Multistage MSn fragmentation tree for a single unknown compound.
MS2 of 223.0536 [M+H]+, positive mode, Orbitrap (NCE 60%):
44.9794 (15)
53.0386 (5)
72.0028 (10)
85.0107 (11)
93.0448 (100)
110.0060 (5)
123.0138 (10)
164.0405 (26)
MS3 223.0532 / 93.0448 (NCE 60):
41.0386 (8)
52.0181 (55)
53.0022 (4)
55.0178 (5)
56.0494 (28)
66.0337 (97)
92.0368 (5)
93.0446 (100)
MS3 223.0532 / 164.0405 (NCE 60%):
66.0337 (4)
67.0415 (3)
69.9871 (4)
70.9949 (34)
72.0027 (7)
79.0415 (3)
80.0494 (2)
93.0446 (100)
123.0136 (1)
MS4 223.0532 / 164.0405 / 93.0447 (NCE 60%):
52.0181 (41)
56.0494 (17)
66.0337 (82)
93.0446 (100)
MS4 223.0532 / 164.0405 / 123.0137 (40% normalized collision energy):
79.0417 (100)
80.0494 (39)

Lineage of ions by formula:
C10H11N2O2S+, minus C2H3O2 gives C8H8N2S+, minus C2H3N gives C6H5NS+
Question: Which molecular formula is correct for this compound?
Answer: C10H10N2O2S
Question: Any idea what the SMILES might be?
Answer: c1(CC)nc(-n2cccc2)sc1C(=O)O
